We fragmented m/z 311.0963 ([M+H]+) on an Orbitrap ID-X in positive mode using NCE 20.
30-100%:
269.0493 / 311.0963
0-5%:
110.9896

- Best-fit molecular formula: C16H14N4OS
- Substructure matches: benzene ring; thiophene; imidazole
- Proper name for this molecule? 1-(PROPAN-2-YL)-6-[5-(THIOPHEN-2-YL)-1,2,4-OXADIAZOL-3-YL]-1H-1,3-BENZODIAZOLE
- Output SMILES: CC(C)n1cnc2ccc(-c3noc(-c4cccs4)n3)cc21
